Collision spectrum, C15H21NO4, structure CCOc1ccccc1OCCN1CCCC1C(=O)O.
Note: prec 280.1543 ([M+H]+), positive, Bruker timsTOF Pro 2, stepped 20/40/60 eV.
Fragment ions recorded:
          mz       Height
      70.066           10
      96.082           34
     114.092            4
     124.076            3
     137.060            5
     142.087          100
     234.150           79
     280.156           71
